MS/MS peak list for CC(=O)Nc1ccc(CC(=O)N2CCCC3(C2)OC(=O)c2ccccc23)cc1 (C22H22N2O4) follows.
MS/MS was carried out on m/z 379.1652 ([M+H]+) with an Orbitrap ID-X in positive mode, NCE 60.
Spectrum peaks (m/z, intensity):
m/z (Th) | relative abundance | ion
--- | --- | ---
70.0651 | 3 | C4H8N+
106.0651 | 100 | C7H8N+
148.0758 | 8 | C9H10NO+
157.0648 | 5 | C11H9O+
158.0601 | 48 | C10H8NO+
158.0966 | 2 | C11H12N+
168.0810 | 26 | C12H10N+
186.0915 | 97 | C12H12NO+
204.1022 | 20 | C12H14NO2+
